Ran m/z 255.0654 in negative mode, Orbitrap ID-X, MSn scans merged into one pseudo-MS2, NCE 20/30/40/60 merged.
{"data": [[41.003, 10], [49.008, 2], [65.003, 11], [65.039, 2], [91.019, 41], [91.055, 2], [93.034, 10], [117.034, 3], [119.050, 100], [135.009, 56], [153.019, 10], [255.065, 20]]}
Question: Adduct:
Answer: [M-H]-
Question: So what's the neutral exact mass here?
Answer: 256.0736
Question: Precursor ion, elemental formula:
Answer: C15H11O4-
Question: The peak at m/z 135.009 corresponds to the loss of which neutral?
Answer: C8H8O
Question: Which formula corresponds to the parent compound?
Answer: C15H12O4
Question: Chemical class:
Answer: Phenylpropanoids and polyketides > Flavonoids > Flavans
Question: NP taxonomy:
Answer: Shikimates and Phenylpropanoids > Flavonoids
Question: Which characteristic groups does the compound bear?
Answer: ketone, phenol, benzene ring
Question: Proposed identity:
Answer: Liquiritigenin
Question: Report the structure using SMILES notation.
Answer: O=C1CC(c2ccc(O)cc2)Oc2cc(O)ccc21
